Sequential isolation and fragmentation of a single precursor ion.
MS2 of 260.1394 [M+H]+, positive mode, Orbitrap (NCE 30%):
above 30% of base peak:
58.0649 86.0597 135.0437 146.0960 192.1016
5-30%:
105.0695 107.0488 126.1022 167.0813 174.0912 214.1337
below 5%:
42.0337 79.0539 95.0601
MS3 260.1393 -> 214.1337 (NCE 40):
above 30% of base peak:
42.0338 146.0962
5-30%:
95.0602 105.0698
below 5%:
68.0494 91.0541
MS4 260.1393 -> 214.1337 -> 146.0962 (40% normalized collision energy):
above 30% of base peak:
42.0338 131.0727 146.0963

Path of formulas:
C14H18N3O2+ -(CH2O2)-> C13H16N3+ -(C3H4N2)-> C10H12N+
- Empirical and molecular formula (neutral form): C14H17N3O2
- Structure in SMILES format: CN(CCn1cccn1)C(C(=O)O)c1ccccc1
